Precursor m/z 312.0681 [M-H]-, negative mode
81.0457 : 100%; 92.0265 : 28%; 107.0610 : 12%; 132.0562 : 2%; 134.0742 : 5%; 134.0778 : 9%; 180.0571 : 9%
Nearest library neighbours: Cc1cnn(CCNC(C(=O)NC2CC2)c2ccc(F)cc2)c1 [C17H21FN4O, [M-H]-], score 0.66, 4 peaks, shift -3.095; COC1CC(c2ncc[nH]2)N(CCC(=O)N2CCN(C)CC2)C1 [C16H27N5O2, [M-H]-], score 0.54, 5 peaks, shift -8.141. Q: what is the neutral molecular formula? C14H17Cl2N3O. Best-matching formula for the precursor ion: C14H16Cl2N3O-. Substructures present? methoxy, secondary amine, benzene ring, pyrazole, aryl chloride. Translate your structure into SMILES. COCCC(NCc1cc[nH]n1)c1ccc(Cl)c(Cl)c1. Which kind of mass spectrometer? Bruker timsTOF Pro 2. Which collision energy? 40 eV. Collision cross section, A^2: 174.0.
